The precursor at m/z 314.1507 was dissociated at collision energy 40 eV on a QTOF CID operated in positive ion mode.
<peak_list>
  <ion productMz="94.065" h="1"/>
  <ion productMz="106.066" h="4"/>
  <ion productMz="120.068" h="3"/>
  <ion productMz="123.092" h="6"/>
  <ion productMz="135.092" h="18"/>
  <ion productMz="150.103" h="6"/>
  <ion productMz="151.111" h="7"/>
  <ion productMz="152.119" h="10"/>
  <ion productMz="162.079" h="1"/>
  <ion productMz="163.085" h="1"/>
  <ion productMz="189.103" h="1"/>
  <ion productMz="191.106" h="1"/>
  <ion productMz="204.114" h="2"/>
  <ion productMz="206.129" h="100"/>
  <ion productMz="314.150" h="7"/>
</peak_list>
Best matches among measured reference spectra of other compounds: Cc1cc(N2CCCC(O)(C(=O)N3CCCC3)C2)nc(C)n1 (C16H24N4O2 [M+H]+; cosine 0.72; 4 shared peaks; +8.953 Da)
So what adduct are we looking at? [M+H]+
Formula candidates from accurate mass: C17H19N3O3 (+2.5 ppm), C9H23N5O5S (+4.6 ppm), C15H16FN7 (-5.4 ppm), C11H24ClN3O5 (+9.5 ppm); 34 CHNOPSFCl formulas within 10 ppm
Based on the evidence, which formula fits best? C17H19N3O3
What's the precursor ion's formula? C17H20N3O3+
Which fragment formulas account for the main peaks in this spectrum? 206.129 C11H16N3O+; 152.119 C8H14N3+; 135.092 C8H11N2+
double_bond_equivalents: 10
Name: N-{[2-(dimethylamino)pyridin-4-yl]methyl}-2,3-dihydro-1,4-benzodioxine-2-carboxamide
In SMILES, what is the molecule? c1c(CNC(=O)C2COc3ccccc3O2)ccnc1N(C)C
